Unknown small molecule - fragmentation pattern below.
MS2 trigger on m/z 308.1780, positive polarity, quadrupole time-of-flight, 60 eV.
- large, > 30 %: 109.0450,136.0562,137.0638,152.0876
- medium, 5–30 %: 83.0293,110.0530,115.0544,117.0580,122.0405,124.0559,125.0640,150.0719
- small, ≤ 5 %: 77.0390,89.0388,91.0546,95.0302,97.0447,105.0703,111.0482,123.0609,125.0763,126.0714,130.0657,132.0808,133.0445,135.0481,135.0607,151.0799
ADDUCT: [M+H]+
FORMULA: C16H22FN3O2
SMILES: Cc1cc(NC(C)C(=O)N(C)CC(=O)NC2CC2)ccc1F
